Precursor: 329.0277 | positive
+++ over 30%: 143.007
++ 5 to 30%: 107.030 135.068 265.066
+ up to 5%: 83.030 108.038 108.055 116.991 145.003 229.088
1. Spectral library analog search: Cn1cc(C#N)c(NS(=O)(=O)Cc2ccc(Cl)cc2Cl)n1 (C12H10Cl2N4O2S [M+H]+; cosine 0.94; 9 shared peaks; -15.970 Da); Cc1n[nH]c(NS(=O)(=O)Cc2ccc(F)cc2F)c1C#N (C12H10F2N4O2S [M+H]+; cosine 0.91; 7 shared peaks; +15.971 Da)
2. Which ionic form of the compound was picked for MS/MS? [M+H]+
3. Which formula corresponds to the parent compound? C12H10ClFN4O2S
4. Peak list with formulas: 143.007 C7H5ClF+; 108.055 C5H6N3+; 108.038 C7H5F+; 107.030 C7H4F+
5. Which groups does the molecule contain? nitrile, sulfonamide, benzene ring, pyrazole, aryl fluoride, aryl chloride
6. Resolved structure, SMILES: Cn1cc(C#N)c(NS(=O)(=O)Cc2ccc(Cl)c(F)c2)n1
7. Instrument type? Bruker timsTOF Pro 2
8. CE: stepped 20/40/60 eV
9. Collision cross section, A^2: 163.9
